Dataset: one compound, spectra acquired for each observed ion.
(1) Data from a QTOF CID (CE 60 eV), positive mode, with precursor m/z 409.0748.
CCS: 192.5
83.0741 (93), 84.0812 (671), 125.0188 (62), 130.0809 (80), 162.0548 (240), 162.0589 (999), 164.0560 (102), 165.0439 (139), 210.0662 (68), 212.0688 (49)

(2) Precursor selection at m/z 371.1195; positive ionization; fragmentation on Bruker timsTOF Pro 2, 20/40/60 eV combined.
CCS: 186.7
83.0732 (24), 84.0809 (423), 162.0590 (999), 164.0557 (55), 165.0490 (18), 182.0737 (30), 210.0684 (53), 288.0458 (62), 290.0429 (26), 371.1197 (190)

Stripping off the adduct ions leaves 370.1116 from 409.0748 as [M+K]+, 370.1122 from 371.1195 as [M+H]+.
{"formula": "C17H23ClN2O3S", "fragments": "from the [M+H]+ precursor, 210.0684 C11H13ClNO+, 162.0590 C6H12NO2S+, 84.0809 C5H10N+", "smiles": "CS(=O)(=O)N1CCCCC1C(=O)N1CCC(c2ccc(Cl)cc2)C1"}
